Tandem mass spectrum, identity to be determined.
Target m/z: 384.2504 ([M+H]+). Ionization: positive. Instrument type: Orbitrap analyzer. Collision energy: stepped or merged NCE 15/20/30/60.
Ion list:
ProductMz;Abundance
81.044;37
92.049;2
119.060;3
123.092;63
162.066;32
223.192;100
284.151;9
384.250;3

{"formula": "C20H29N7O", "smiles": "C1CN(Cc2cnn(CCC)c2)CCN(C(=O)Nc2ccc(C3CC3)nn2)C1"}
